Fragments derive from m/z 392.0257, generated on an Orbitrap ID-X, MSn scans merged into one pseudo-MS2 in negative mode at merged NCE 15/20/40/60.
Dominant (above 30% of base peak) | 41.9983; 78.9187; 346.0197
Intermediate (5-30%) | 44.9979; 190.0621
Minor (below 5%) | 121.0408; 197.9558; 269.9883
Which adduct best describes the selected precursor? [M+HCOO]-. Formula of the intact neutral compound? C15H14BrN3O2. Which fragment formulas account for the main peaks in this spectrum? 346.0197 C15H13BrN3O2-; 197.9558 C7H5BrNO-; 190.0621 C9H8N3O2-; 78.9187 Br-; 41.9983 CNO-. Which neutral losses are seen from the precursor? CH2O2 (formic acid from the adduct) to 346.0197. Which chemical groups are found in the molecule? amide; benzene ring; pyridine; aryl bromide. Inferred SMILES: O=C(NCCNC(=O)c1ccccc1Br)c1ccncc1.
